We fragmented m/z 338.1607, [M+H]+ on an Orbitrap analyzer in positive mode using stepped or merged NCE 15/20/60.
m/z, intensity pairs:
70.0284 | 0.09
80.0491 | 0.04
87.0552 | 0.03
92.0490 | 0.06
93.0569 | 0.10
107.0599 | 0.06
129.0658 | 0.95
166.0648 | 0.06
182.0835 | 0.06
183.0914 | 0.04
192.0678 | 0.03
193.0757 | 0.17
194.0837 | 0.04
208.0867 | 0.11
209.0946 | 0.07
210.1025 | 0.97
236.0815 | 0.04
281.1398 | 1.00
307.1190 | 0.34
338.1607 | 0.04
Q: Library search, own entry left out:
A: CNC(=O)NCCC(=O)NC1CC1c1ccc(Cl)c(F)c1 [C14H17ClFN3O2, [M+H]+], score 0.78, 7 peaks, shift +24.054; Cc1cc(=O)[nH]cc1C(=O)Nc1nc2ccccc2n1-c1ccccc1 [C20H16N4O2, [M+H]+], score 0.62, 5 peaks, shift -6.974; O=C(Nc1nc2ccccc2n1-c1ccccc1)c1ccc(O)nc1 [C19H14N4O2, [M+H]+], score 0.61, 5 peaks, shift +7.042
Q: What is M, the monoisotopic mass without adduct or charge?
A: 337.1539
Q: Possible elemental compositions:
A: C18H19N5O2 (-1.3 ppm), C10H21ClFN9O (-2.2 ppm), C13H19F4N5O (+2.5 ppm), C13H22F3N5S (-4.1 ppm), C15H20FN5O3 (-4.7 ppm); 19 CHNOPSFCl formulas within 5 ppm
Q: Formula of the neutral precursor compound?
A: C18H19N5O2
Q: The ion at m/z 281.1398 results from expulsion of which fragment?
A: C2H3NO
Q: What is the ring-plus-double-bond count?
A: 12
Q: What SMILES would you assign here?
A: N(C(=O)CCNC(=O)NC)c1ccc(-n2ncc3ccccc32)cc1
